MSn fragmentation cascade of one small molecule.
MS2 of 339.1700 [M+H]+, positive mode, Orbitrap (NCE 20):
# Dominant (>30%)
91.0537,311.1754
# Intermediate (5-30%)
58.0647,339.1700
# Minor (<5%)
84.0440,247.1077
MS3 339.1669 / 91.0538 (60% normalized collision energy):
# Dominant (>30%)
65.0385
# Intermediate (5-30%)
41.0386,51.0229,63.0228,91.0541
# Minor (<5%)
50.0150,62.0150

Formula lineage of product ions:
C20H23N2O3+, minus C13H16N2O3 gives C7H7+
Suggest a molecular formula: C20H22N2O3
Enter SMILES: CCOc1ccc(N2C(=O)CC(N(C)Cc3ccccc3)C2=O)cc1
Identify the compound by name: 3-[benzyl(methyl)amino]-1-(4-ethoxyphenyl)pyrrolidine-2,5-dione
